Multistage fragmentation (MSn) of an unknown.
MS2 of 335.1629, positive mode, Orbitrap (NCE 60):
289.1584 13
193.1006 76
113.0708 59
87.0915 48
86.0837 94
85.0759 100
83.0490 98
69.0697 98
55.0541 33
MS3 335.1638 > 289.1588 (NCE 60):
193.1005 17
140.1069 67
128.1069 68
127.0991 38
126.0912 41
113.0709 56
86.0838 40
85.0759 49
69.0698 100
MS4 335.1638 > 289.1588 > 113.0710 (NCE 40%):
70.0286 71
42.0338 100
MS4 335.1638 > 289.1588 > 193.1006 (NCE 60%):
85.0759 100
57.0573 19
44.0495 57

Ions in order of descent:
C14H27N2O5S+ -(CH2O2)-> C13H25N2O3S+ -(C8H16O2S)-> C5H9N2O+
C14H27N2O5S+ -(CH2O2)-> C13H25N2O3S+ -(C6H8O)-> C7H17N2O2S+
How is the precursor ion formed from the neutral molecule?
[M+H]+
Neutral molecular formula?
C14H26N2O5S
Which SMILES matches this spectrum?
CCCS(=O)(=O)N1CCN(C(=O)CC(C)(C)CC(=O)O)CC1
